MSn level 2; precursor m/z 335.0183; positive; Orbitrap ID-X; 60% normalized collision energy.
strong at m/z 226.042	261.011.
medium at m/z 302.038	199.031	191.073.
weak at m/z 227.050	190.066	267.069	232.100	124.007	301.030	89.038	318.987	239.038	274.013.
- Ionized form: [M+H]+
- Elemental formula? C16H12Cl2N2S
- Which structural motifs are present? aniline nitrogen; benzene ring; aryl chloride
- Write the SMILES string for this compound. CN1C(=S)CN=C(c2ccccc2Cl)c2cc(Cl)ccc21
